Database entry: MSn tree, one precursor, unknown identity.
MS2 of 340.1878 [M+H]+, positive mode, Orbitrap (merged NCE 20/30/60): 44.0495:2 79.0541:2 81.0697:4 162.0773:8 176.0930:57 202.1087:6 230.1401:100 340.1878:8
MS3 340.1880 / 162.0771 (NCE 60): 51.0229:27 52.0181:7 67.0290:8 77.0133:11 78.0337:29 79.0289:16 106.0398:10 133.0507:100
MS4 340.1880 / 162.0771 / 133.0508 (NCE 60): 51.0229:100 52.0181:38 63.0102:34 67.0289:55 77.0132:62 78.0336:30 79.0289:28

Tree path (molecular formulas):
C17H22N7O+, minus C10H14N2O gives C7H8N5+, minus CH3N gives C6H5N4+
{"formula": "C17H21N7O", "smiles": "O(CC1CCCN(c2ncnc3c2cnn3C)C1)c1ncc(C)cn1"}
